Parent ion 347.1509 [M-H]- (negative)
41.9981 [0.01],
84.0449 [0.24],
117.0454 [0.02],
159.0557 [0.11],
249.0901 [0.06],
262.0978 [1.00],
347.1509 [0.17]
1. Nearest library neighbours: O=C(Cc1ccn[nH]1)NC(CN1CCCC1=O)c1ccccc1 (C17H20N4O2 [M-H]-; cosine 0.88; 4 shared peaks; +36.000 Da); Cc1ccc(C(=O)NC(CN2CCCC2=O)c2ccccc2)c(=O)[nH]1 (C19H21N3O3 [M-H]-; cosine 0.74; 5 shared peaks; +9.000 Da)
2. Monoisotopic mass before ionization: 348.1586
3. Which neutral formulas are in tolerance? C16H25FO7 (-0.7 ppm), C20H20N4O2 (-1.3 ppm), C10H26FN4O6P (+2.2 ppm), C15H20F4N4O (+2.4 ppm), C13H26F2O8 (-4.0 ppm); 31 CHNOPSFCl formulas within 5 ppm
4. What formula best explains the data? C20H20N4O2
5. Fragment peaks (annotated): 262.0978 C16H12N3O-; 159.0557 C9H7N2O-; 84.0449 C4H6NO-
6. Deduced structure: O=C(NC(CN1CCCC1=O)c1ccccc1)c1cccc2cn[nH]c12
7. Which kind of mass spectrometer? Orbitrap ID-X
8. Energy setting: NCE 30
